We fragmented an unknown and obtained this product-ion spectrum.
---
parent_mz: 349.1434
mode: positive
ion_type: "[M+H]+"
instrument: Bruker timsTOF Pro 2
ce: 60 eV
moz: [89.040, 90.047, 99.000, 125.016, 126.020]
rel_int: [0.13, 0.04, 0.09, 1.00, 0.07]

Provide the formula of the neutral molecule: C17H21ClN4O2
Please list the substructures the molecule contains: urea, benzene ring, aryl chloride
Predicted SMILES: C1(c2noc(CNC(=O)N(Cc3cccc(Cl)c3)C(C)C)n2)CC1
